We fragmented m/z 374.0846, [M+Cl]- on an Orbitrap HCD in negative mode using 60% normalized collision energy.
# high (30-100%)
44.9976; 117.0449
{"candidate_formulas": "C8H21Cl2F2N7O (-0.2 ppm), C7H21ClF2N7O2P (+0.3 ppm), C17H17N5OS (-0.5 ppm), C12H21NO10 (-4.0 ppm), C15H24Cl2FNO2 (-4.8 ppm); 32 CHNOPSFCl formulas within 5 ppm", "formula": "C17H17N5OS", "groups": "amide, thioether, benzene ring", "smiles": "Cc1cccc(NC(=O)CCSc2nnnn2-c2ccccc2)c1"}
